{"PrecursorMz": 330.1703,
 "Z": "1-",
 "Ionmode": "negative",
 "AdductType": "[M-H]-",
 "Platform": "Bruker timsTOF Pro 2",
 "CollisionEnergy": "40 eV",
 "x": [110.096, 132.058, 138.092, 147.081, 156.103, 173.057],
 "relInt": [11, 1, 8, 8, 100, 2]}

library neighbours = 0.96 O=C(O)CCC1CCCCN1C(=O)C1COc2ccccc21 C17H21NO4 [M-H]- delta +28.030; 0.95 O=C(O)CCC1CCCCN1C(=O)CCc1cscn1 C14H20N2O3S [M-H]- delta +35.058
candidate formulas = C17H27F2NOS (-1.7 ppm), C19H25NO4 (-2.4 ppm), C13H27F2NO6 (-9.3 ppm); 29 CHNOPSFCl formulas within 10 ppm
formula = C19H25NO4
smiles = O=C(O)CCC1CCCCN1C(=O)CC1CCOc2ccccc21
